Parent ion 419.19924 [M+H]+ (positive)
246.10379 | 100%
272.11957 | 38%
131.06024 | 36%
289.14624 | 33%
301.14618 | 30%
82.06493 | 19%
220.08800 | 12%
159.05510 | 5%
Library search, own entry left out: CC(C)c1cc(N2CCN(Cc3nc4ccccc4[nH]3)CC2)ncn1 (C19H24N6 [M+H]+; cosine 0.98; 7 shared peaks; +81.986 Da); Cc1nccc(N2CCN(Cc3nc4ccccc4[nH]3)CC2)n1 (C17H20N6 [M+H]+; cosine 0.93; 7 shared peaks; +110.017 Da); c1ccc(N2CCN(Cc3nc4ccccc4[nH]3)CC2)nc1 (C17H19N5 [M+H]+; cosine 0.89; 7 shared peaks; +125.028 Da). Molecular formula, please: C23H23FN6O. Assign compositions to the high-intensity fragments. 301.14618 C16H18FN4O+, 289.14624 C15H18FN4O+, 272.11957 C15H15FN3O+, 246.10379 C13H13FN3O+, 131.06024 C8H7N2+. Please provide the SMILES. COc1ccc(-c2ncnc(N3CCN(Cc4nc5ccccc5[nH]4)CC3)c2F)cc1. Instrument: Orbitrap ID-X. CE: NCE 45%.
